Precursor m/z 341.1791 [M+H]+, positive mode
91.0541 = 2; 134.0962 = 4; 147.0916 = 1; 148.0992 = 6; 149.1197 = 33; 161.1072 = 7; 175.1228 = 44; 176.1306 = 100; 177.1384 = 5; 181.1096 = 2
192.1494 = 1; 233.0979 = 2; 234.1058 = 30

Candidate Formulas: C19H24N4S (-1.0 ppm), C18H28O4S (+2.9 ppm), C14H28O9 (-4.4 ppm); 20 CHNOPSFCl formulas within 5 ppm
Formula: C19H24N4S
Precursor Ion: C19H25N4S+
Diagnostic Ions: 91.0541 = benzyl/tropylium
Rdbe: 10
Smiles: CCN(CC)c1ccc(C=NNC(=S)NCc2ccccc2)cc1
Instrument: Orbitrap ID-X
Collision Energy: NCE 30%
